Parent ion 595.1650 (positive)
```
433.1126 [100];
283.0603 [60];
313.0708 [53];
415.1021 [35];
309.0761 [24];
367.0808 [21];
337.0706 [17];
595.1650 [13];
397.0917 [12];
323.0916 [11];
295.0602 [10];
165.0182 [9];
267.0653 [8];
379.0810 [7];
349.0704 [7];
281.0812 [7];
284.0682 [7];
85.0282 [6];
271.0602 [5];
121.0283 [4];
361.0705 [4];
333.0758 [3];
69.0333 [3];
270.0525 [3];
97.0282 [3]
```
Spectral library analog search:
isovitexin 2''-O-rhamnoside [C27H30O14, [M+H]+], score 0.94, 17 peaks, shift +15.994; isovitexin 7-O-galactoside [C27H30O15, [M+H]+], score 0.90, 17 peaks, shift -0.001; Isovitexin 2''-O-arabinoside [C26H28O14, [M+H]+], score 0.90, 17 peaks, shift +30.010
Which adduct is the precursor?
[M+H]+
MONOISOTOPIC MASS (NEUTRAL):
594.1585
Formulas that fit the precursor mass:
C27H30O15 (-1.3 ppm), C27H33Cl2F4N2O2P (-2.6 ppm), C27H38ClF2O4PS2 (-4.8 ppm), C16H37F2N4O11PS2 (-4.8 ppm); 450 CHNOPSFCl formulas within 5 ppm
Formula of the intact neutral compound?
C27H30O15
Formula, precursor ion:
C27H31O15+
Chemical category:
Phenylpropanoids and polyketides / Flavonoids
What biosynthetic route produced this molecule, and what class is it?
Shikimates and Phenylpropanoids / Flavonoids
What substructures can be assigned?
phenol, alcohol, glycoside, benzene ring
Can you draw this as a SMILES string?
O(C1OC(CO)C(O)C(O)C1O)C1C(c2c(O)cc3oc(-c4ccc(O)cc4)cc(=O)c3c2O)OC(CO)C(O)C1O
Name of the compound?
Meloside A
Instrument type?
Orbitrap ID-X, MSn scans merged into one pseudo-MS2
Which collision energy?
NCE 15/20/30/40/60 merged
